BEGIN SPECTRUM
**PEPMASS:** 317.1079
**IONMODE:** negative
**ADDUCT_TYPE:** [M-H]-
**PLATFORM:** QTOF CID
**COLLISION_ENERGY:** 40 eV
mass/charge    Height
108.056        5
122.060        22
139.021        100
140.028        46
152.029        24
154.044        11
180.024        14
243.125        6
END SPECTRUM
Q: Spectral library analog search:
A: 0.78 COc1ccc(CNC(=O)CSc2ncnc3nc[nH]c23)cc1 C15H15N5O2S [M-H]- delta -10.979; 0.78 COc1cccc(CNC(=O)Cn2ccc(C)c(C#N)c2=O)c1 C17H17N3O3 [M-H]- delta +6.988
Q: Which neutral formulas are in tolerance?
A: C15H18N4O2S (+0.4 ppm), C10H24FN2O4PS (-8.4 ppm), C15H23FO2S2 (+8.9 ppm); 58 CHNOPSFCl formulas within 10 ppm
Q: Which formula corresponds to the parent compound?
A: C15H18N4O2S
Q: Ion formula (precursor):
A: C15H17N4O2S-
Q: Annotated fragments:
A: 180.024 C7H6N3OS-; 154.044 C6H8N3S-; 152.029 C6H6N3S-; 140.028 C5H6N3S-; 122.060 C7H8NO-; 108.056 C5H6N3-
Q: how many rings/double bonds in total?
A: 9
Q: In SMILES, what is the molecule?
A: COc1cccc(CNC(=O)CSc2nnc(C3CC3)[nH]2)c1
Q: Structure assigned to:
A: 2-[(5-cyclopropyl-4H-1,2,4-triazol-3-yl)sulfanyl]-N-[(3-methoxyphenyl)methyl]acetamide
